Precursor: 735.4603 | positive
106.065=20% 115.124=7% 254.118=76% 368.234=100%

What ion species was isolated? [2M+H]+
So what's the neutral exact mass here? 367.2260
Identify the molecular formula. C22H29N3O2
Ion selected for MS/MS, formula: C44H59N6O4+
Proposed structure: CCN1CCN(Cc2ccc(NC(=O)CCOc3ccccc3)cc2)CC1
MS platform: Bruker timsTOF Pro 2
Collision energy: stepped 20/40/60 eV
CCS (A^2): 273.2
